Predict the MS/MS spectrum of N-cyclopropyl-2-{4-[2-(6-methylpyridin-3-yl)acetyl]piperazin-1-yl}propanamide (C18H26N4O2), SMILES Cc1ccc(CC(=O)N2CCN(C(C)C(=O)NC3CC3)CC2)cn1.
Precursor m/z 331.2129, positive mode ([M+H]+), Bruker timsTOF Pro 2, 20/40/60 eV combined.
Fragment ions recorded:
77.0389:3[C6H5+] 84.0812:3[C5H10N+] 98.0843:2[C5H10N2+] 106.0656:23[C7H8N+] 113.1078:45[C6H13N2+] 134.0605:53[C8H8NO+] 177.1030:4[C10H13N2O+] 198.1607:15[C10H20N3O+] 203.1186:11[C12H15N2O+] 246.1611:80[C14H20N3O+] 274.1560:3[C15H20N3O2+] 331.2134:100[C18H27N4O2+]
Ion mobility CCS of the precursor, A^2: 177.8
